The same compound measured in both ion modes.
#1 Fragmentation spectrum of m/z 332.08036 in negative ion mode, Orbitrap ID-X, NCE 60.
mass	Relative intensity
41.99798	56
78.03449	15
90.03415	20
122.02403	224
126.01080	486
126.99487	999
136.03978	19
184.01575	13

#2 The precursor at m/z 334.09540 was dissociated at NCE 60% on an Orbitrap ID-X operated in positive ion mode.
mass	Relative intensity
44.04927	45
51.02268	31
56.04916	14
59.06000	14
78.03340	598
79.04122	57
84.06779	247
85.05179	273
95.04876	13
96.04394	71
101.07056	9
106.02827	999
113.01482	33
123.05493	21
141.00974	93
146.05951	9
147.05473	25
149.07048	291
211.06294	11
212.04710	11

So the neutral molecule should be 333.0876 from 332.08036 as [M-H]-; 333.0881 from 334.09540 as [M+H]+.
- Formula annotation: C16H16ClN3O3
- Main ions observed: from the [M-H]- precursor, 41.99798 CNO-
- SMILES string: O=C(COc1ccccc1Cl)NCCNC(=O)c1cccnc1
